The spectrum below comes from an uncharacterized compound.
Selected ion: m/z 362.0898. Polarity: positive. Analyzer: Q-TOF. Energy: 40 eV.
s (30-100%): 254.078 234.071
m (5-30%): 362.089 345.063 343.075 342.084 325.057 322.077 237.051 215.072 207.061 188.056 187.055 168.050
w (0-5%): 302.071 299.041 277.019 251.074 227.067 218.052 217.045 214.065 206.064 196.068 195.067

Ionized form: [M+H]+. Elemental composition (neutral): C13H14F3N5O2S. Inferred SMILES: CN(C)S(=O)(=O)c1cnn(-c2ccc(C(=N)N)c(C(F)(F)F)c2)c1.
